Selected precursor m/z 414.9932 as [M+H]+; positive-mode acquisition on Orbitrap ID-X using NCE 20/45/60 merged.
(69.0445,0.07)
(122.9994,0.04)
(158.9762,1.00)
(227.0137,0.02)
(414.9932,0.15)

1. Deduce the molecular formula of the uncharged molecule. C18H14Cl4N2O
2. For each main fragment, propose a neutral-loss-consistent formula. 158.9762 C7H5Cl2+, 122.9994 C7H4Cl+, 69.0445 C3H5N2+
3. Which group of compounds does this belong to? Benzene and substituted derivatives / Benzylethers
4. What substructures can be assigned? benzene ring, imidazole, aryl chloride
5. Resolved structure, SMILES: Clc1ccc(C(Cn2ccnc2)OCc2c(Cl)cccc2Cl)c(Cl)c1
6. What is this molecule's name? Isoconazole
